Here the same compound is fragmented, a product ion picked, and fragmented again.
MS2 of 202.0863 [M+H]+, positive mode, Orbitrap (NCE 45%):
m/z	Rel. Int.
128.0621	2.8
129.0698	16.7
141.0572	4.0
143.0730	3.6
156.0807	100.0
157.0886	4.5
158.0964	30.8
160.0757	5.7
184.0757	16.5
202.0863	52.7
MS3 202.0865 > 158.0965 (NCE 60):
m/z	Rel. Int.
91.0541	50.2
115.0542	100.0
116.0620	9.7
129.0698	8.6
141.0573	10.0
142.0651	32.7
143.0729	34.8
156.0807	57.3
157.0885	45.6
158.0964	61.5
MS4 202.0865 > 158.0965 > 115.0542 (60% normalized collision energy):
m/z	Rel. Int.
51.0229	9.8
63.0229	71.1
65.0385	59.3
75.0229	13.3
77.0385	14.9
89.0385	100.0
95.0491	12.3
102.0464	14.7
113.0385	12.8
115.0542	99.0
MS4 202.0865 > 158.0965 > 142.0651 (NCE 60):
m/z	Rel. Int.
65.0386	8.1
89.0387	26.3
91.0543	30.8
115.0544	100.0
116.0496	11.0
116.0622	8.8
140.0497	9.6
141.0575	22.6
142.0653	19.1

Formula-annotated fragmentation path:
C12H12NO2+ -(CO2)-> C11H12N+ -(C2H5N)-> C9H7+
C12H12NO2+ -(CO2)-> C11H12N+ -(CH4)-> C10H8N+
Write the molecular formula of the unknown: C12H11NO2
Name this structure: 2,7-Dimethylquinoline-3-carboxylic acid
Deduced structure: c1(C)ccc2cc(C(=O)O)c(C)nc2c1
